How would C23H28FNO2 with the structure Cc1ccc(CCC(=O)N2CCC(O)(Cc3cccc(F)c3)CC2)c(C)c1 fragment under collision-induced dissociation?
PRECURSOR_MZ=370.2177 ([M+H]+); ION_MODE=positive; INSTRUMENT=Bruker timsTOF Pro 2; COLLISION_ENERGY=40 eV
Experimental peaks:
119.086 (100), 192.119 (77), 150.072 (31), 133.102 (13), 163.092 (13), 82.065 (4), 147.061 (4), 135.061 (4), 109.046 (4), 352.207 (3), 123.061 (3), 91.055 (3), 161.096 (2), 175.093 (2), 83.073 (2)
